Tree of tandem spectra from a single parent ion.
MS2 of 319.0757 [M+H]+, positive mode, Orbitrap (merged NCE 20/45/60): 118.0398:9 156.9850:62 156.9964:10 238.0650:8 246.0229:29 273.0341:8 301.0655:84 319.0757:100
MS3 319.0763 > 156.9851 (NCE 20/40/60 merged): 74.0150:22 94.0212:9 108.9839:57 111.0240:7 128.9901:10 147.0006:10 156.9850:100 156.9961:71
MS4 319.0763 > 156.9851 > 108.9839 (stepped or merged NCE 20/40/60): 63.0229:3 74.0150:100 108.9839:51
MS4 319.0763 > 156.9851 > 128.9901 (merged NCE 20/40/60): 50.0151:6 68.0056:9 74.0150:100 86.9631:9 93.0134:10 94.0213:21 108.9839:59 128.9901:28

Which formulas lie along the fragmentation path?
C15H13ClFN4O+ -(C8H10N4)-> C7H3ClFO+ -(CHFO)-> C6H2Cl+
C15H13ClFN4O+ -(C8H10N4)-> C7H3ClFO+ -(CO)-> C6H3ClF+
Provide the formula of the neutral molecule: C15H12ClFN4O. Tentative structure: CCc1nc2c(NC(=O)c3ccc(F)c(Cl)c3)cccn2n1. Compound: 3-CHLORO-N-{2-ETHYL-[1,2,4]TRIAZOLO[1,5-A]PYRIDIN-8-YL}-4-FLUOROBENZAMIDE.
